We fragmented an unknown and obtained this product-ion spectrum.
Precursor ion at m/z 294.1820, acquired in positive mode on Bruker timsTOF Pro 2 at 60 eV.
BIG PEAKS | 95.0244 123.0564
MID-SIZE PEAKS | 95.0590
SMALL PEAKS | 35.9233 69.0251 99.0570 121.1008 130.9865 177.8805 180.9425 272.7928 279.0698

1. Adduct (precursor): [M+H]+
2. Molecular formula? C15H23N3O3
3. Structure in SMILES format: CCn1cc(C(=O)NCC(C(=O)O)C2CCCCC2)cn1
